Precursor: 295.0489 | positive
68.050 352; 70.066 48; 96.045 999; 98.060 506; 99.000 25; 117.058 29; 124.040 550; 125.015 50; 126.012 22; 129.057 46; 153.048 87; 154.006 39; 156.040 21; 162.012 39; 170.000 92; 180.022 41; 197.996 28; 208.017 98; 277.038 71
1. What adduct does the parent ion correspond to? [M+H]+
2. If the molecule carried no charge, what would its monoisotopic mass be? 294.0407
3. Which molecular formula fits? C13H11ClN2O4
4. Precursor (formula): C13H12ClN2O4+
5. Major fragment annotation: 170.000 C7H5ClNO2+, 124.040 C6H6NO2+, 98.060 C5H8NO+, 96.045 C5H6NO+, 68.050 C4H6N+
6. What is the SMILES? Cc1nc(C)c(C(=O)Nc2cc(Cl)cc(C(=O)O)c2)o1
7. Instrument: Bruker timsTOF Pro 2
8. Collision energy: 40 eV
9. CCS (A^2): 175.0
